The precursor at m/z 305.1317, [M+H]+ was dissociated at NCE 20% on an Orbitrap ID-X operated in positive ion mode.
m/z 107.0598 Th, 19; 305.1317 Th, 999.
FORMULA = C16H20N2O2S
RDBE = 8
GROUPS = sulfonamide; benzene ring; pyridine
SMILES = Cc1cc(S(=O)(=O)NCc2cccnc2)c(C)c(C)c1C
